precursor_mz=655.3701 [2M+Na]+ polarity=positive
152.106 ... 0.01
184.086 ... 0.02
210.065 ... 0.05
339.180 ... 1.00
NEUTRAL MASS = 316.1899
FORMULA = C17H24N4O2
SMILES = COC(C)(CNC(=O)NCc1cn2cc(C)ccc2n1)C1CC1
INSTRUMENT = Bruker timsTOF Pro 2
COLLISION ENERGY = 40 eV
CCS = 262.6
